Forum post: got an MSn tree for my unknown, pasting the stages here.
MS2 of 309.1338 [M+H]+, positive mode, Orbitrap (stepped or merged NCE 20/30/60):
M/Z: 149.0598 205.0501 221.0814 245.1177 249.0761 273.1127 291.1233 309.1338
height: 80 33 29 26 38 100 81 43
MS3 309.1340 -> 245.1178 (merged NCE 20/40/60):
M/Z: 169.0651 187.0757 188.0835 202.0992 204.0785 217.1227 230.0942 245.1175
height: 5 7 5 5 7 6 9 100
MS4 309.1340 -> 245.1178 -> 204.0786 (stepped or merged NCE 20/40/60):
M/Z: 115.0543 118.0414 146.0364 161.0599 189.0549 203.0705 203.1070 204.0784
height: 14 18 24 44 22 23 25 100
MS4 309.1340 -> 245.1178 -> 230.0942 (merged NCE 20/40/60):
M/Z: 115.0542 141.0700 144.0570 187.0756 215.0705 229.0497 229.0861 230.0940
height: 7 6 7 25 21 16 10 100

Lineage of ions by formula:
C16H21O6+ -(CH4O3)-> C15H17O3+ -(C3H5)-> C12H12O3+
C16H21O6+ -(CH4O3)-> C15H17O3+ -(CH3)-> C14H14O3+
FORMULA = C16H20O6
CLASS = Isocoumarins and derivatives
SMILES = COc1cc(OC)c2c(=O)oc(CC(O)CC(C)O)cc2c1
